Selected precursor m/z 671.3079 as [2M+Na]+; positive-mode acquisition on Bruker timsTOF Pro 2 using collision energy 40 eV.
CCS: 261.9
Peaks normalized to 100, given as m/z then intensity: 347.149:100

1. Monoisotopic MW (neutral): 324.1586
2. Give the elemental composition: C18H20N4O2
3. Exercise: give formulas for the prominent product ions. 347.149 C18H20N4NaO2+
4. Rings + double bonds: 11
